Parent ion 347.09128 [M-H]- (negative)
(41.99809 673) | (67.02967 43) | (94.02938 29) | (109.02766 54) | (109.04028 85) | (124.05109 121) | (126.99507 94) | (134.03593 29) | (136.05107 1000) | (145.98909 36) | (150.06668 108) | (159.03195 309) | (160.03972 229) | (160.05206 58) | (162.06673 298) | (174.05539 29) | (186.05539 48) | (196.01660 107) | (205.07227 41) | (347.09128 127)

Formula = C16H17ClN4O3
Diagnostic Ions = 41.99809 = cyanate
Smiles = COc1cc(N2CCN(C(=O)c3cc(O)ccc3Cl)CC2)ncn1
Instrument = Orbitrap ID-X
Collision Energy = NCE 45%
